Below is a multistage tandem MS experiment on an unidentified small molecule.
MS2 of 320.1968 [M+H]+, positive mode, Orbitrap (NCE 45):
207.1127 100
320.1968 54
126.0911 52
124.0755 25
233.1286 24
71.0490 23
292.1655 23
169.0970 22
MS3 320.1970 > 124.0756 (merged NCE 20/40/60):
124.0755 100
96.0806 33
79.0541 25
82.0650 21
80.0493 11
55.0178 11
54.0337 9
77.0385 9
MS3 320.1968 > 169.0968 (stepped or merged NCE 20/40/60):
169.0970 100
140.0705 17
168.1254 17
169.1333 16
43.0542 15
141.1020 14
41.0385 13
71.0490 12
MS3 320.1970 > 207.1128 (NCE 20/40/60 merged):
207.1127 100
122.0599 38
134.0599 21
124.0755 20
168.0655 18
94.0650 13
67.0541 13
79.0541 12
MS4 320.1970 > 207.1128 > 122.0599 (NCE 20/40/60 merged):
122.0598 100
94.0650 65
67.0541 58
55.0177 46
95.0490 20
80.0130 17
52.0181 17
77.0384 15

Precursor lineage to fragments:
C17H26N3O3+ -(C10H16N2O2)-> C7H10NO+
C17H26N3O3+ -(C9H13NO)-> C8H13N2O2+
C17H26N3O3+ -(C6H11NO)-> C11H15N2O2+ -(C4H7NO)-> C7H8NO+
Formula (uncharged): C17H25N3O3. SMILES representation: O=C(c1noc2c1CCCC2)N1CCCN(C2CCOC2)CC1.
